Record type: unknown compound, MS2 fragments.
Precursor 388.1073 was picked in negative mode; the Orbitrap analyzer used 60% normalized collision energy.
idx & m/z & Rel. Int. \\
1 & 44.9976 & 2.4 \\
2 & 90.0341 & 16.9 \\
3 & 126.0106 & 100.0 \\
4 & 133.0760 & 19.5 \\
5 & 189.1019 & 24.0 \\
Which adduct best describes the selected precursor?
[M+HCOO]-
Formula, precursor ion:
C19H19ClN3O4-
Formula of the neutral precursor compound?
C18H18ClN3O2
Substructures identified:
lactam, urea, benzene ring, aryl chloride
Tentative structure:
C1CCCN(c2cccc(NC(=O)Nc3ccccc3Cl)c2)C1=O
